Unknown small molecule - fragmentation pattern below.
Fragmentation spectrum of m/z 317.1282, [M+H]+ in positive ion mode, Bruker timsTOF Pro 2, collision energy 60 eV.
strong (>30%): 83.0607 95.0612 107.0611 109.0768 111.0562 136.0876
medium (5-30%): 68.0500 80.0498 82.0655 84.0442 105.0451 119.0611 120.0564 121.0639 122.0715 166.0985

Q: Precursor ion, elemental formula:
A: C12H21N4O4S+
Q: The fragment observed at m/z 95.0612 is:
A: C5H7N2+
Q: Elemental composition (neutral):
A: C12H20N4O4S
Q: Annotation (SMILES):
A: Cn1cc(C2CN(S(=O)(=O)N3CCOCC3)CCO2)cn1
